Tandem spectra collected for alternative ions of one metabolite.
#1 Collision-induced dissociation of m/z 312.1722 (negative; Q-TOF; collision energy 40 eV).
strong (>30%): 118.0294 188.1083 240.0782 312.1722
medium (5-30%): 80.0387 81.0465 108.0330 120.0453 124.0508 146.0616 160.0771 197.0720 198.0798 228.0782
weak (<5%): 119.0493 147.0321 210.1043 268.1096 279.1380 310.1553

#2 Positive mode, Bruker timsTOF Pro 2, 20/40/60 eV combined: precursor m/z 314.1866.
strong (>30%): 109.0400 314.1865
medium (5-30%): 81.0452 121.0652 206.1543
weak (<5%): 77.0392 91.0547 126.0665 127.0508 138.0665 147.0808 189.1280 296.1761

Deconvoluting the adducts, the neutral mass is 313.1795 from 312.1722 as [M-H]-; 313.1793 from 314.1866 as [M+H]+.
1. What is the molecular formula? C18H23N3O2
2. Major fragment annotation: from the [M+H]+ precursor, 206.1543 C13H20NO+; 147.0808 C10H11O+; 121.0652 C8H9O+; 109.0400 C5H5N2O+; 81.0452 C4H5N2+
3. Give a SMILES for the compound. COc1ccc(C2CCCCCN2C(=O)c2c[nH]c(C)n2)cc1
